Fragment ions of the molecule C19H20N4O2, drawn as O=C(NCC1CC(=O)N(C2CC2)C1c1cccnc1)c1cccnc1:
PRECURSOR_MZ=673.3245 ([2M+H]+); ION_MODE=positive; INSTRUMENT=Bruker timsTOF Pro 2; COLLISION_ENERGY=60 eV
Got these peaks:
[78.0332,25] (C5H4N+) / [92.0477,26] (C6H6N+) / [106.0291,513] (C6H4NO+) / [118.0649,85] (C8H8N+) / [135.0561,159] (C7H7N2O+) / [146.0613,218] (C9H8NO+) / [158.0610,68] (C10H8NO+) / [175.0854,31] (C10H11N2O+)
[203.1181,999] (C12H15N2O+) / [280.1088,102] (C16H14N3O2+) / [319.1574,28] (C19H19N4O+) / [337.1672,412] (C19H21N4O2+)
